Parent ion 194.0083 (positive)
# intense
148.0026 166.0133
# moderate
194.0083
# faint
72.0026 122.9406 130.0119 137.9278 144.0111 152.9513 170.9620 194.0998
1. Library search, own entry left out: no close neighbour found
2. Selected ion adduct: [M+H]+
3. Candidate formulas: C8H3NO5 (-0.5 ppm), C6H5F2NO2S (+0.6 ppm)
4. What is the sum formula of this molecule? C6H5F2NO2S
5. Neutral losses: CO (carbon monoxide) to 166.0133; CH2O2 (formic acid (or H2O + CO)) to 148.0026
6. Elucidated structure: Cc1csc(C(F)(F)C(=O)O)n1
7. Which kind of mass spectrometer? Orbitrap ID-X
8. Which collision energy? 30% (normalized)
